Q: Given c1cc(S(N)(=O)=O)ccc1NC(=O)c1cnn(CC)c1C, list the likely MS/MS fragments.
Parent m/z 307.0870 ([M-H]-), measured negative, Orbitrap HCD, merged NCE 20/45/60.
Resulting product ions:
strong (over 30%) at m/z 77.9649,78.9727,171.0226,307.0872.
medium (5 to 30%) at m/z 109.0766,197.0021.
weak (up to 5%) at m/z 81.0452,92.0499,133.0400.
